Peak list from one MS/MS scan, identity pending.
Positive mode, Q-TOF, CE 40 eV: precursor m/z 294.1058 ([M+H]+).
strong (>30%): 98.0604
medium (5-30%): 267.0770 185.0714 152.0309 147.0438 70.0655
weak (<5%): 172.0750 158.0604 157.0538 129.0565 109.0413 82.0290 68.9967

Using [M+H]+, the arithmetic 294.1058 - 1.0073 gives 293.0985 Da for M.
32 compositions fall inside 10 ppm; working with C14H13F2N3O2 (+3.2 ppm; RDBE 9).
Proposed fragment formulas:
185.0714 C11H9N2O+, loss of C3H5F2NO
152.0309 C8H4F2N+, loss of C6H10N2O2
98.0604 C5H8NO+, loss of C9H6F2N2O
82.0290 C4H4NO+, loss of C10H10F2N2O
70.0655 C4H8N+, loss of C10H6F2N2O2
Assigned: N-[(4-cyano-3,5-difluorophenyl)methyl]-6-oxopiperidine-2-carboxamide / C14H13F2N3O2 / N#Cc1c(F)cc(CNC(=O)C2CCCC(=O)N2)cc1F
